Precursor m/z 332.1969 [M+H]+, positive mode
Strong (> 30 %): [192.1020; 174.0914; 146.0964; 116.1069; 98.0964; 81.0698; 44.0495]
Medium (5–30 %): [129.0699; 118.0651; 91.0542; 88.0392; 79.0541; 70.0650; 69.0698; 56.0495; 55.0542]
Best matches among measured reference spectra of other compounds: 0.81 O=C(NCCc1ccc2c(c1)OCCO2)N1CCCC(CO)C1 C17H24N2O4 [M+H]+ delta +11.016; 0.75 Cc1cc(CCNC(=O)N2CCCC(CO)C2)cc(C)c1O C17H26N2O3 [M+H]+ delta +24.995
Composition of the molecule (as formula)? C18H25N3O3
Main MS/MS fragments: 174.0914 C11H12NO+; 146.0964 C10H12N+; 116.1069 C6H14NO+; 98.0964 C6H12N+; 81.0698 C6H9+; 79.0541 C6H7+; 70.0650 C4H8N+; 44.0495 C2H6N+
Any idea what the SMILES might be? O=C(NCc1cccc(N2CCCC2=O)c1)N1CCCC(CO)C1
Which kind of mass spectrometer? Orbitrap ID-X
Energy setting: 60% (normalized)
